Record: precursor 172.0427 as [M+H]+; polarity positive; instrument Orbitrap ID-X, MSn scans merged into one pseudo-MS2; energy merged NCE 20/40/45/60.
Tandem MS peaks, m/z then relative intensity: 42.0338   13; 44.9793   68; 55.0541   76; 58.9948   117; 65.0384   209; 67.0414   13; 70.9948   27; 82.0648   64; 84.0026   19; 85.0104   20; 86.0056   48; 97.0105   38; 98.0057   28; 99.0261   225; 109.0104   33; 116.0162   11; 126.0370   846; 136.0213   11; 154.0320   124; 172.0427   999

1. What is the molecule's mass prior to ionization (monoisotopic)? 171.0354
2. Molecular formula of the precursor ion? C7H10NO2S+
3. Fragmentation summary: 154.0320 C7H8NOS+; 126.0370 C6H8NS+; 109.0104 C6H5S+; 97.0105 C5H5S+; 86.0056 C3H4NS+
4. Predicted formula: C7H9NO2S
5. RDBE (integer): 4
6. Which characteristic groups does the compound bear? carboxylic acid; thiazole
7. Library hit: 5-Isopropylthiazole-4-carboxylic acid
8. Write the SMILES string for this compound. CC(C)c1scnc1C(=O)O
